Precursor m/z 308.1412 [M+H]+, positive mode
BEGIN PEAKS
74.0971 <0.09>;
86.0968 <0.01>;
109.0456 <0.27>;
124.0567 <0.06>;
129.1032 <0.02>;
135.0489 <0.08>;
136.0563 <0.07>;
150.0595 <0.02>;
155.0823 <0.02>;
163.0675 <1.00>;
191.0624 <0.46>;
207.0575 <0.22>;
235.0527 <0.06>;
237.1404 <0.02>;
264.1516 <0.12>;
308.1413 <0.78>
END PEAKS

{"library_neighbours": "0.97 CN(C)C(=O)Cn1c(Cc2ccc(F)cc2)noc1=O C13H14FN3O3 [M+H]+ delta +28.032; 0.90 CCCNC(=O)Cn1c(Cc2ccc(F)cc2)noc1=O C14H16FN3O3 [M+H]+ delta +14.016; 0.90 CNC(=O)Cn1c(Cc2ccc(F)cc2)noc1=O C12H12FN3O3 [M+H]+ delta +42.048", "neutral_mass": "307.1332", "formula": "C15H18FN3O3", "fragments": "191.0624 C10H8FN2O+; 163.0675 C9H8FN2+; 109.0456 C7H6F+", "groups": "amide; benzene ring; aryl fluoride", "smiles": "O=c1onc(Cc2ccc(F)cc2)n1CC(=O)N(CC)CC", "instrument": "Bruker timsTOF Pro 2", "collision_energy": "20 eV", "ccs": "163.2"}
